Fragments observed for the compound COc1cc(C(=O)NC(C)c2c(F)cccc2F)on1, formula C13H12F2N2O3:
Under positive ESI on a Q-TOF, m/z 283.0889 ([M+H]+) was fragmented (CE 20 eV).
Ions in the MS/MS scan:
strong (>30%): 141.052 [C8H7F2+] 143.046 [C5H7N2O3+]
medium (5-30%): 126.019 [C5H4NO3+]
weak (<5%): 101.039 121.046
